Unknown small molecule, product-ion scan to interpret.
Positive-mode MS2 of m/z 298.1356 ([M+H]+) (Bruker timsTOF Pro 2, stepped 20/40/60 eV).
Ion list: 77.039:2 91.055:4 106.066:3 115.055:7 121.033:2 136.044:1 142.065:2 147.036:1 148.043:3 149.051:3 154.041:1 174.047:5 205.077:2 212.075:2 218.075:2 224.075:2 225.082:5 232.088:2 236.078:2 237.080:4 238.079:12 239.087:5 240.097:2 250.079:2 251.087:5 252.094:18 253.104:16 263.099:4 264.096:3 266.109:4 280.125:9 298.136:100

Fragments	280.125 C17H15FN3+; 252.094 C15H11FN3+; 238.079 C14H9FN3+
Neutral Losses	H2O (water) to 280.125
Formula	C17H16FN3O
Rdbe	11
Groups	alcohol, aniline nitrogen, benzene ring, pyrimidine, aryl fluoride
Smiles	OCCCc1cccc(Nc2ncnc3c(F)cccc23)c1
